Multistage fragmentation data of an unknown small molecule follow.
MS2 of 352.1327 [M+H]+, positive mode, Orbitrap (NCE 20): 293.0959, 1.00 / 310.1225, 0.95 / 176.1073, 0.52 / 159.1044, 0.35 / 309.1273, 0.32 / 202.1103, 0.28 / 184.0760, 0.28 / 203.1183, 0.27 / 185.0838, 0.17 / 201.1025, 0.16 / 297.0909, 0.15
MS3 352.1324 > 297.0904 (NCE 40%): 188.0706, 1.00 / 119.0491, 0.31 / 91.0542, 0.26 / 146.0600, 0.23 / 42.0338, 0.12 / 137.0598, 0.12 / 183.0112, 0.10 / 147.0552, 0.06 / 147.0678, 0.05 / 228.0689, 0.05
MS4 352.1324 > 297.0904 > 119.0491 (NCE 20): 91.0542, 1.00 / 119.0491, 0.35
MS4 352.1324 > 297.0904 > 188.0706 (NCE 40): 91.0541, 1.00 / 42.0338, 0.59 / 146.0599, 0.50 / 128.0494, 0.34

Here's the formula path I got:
C16H22N3O4S+ -(C3H5N)-> C13H17N2O4S+
{"formula": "C16H21N3O4S", "smiles": "CCNS(=O)(=O)c1cc(-c2c(CC)noc2NC(C)=O)ccc1C", "name": "N-{3-ETHYL-4-[3-(ETHYLSULFAMOYL)-4-METHYLPHENYL]-1,2-OXAZOL-5-YL}ACETAMIDE"}
